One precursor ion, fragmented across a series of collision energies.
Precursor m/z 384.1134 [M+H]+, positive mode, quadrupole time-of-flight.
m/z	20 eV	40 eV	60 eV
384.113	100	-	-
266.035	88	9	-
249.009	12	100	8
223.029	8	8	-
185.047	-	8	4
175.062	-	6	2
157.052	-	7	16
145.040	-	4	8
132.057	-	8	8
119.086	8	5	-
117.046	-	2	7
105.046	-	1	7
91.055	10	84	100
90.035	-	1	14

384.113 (C18H18N5O3S+) is most intense at low collision energy but is overtaken by 91.055 (C7H7+) at high collision energy.
Determine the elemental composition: C18H17N5O3S
Predicted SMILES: CC(CNC(=O)c1nc2n(n1)-c1ccccc1S(=O)(=O)N2)c1ccccc1
